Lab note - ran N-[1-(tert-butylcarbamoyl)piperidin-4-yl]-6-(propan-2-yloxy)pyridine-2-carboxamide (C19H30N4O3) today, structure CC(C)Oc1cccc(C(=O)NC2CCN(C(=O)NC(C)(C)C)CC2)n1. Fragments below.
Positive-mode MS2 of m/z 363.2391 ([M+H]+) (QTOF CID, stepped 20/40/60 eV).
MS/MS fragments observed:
(84.082 999),(248.104 884),(222.124 825),(264.171 797),(307.177 684),(290.150 471),(265.130 404),(363.239 332),(122.024 279),(94.029 264),(205.098 185),(139.051 129),(121.040 108),(246.161 89),(321.192 66),(151.051 43),(204.114 42),(82.066 32),(163.087 25)
Ion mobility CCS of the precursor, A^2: 192.8
